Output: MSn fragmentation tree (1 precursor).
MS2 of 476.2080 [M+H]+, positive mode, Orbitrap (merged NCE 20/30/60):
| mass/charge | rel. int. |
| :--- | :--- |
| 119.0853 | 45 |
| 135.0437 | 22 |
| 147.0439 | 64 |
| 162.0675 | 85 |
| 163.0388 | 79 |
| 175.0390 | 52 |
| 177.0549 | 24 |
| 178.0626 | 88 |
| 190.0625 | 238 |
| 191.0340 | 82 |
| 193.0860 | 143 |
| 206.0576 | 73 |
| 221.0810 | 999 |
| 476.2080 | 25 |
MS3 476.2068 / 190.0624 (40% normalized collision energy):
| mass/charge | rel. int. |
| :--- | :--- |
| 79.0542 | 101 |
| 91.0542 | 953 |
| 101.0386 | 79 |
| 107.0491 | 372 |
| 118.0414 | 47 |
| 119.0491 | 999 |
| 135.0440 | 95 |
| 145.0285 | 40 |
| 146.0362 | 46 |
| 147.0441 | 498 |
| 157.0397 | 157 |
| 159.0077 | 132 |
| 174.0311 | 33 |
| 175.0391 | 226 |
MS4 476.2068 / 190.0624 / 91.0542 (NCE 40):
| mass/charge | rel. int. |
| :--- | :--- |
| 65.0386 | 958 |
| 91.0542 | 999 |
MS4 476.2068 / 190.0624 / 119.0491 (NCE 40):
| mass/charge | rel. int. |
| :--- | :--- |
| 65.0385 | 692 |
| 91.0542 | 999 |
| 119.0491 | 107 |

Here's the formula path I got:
C28H30NO6+, minus C17H20NO3 gives C11H10O3+, minus C4H3O3 gives C7H7+
C28H30NO6+, minus C17H20NO3 gives C11H10O3+, minus C3H3O2 gives C8H7O+
Formula	C28H29NO6
Smiles	COc1cc(C=Cc2ccc(NC(=O)C=Cc3cc(OC)c(OC)c(OC)c3)cc2)cc(OC)c1
Name	STAT3-IN-1
